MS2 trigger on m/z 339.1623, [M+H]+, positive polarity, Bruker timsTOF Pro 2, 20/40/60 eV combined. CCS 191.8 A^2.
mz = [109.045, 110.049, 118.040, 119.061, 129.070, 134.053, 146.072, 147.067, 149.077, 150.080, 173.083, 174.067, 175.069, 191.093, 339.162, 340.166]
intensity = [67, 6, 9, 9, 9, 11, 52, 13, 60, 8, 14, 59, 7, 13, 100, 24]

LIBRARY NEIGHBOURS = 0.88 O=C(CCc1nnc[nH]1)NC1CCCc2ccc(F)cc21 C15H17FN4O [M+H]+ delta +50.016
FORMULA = C19H19FN4O
FRAGMENTS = 174.067 C9H8N3O+, 149.077 C10H10F+, 109.045 C7H6F+
DIAGNOSTIC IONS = 109.045 = fluorobenzyl
GROUPS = amide, benzene ring, pyridine, imidazole, aryl fluoride
SMILES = CCc1nc2c(C(=O)NC3CC(c4ccccc4F)C3)ccnc2[nH]1
NAME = 2-ethyl-N-[(1r,3r)-3-(2-fluorophenyl)cyclobutyl]-3H-imidazo[4,5-b]pyridine-7-carboxamide
